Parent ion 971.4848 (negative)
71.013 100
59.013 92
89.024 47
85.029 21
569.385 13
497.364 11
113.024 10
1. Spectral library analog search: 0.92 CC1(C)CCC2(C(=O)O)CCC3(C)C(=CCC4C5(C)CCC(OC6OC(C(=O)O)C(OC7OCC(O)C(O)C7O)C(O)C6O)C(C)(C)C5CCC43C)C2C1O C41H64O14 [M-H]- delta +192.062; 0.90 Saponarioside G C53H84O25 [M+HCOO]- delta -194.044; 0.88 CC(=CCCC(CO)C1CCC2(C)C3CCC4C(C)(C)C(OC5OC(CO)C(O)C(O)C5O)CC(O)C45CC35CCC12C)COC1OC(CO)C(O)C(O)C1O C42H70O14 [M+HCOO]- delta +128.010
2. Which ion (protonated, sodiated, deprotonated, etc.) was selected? [M+HCOO]-
3. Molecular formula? C47H74O18
4. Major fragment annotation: 89.024 C3H5O3-, 71.013 C3H3O2-, 59.013 C2H3O2-
5. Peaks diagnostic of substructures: 113.024 = hexuronic-acid or hexose ring fragment, 59.013 = acetate or sugar cross-ring ion
6. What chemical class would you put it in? Organic oxygen compounds > Organooxygen compounds
7. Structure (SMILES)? CC1(C)CCC2(C(=O)O)CCC3(C)C(=CCC4C5(C)CCC(OC6OC(C(=O)OC7OC(CO)C(O)C(O)C7O)C(OC7OC(CO)C(O)C7O)C(O)C6O)C(C)(C)C5CCC43C)C2C1
8. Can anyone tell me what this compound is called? Chikusetsusaponin-Ib
9. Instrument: Orbitrap ID-X
10. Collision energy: 60% (normalized)
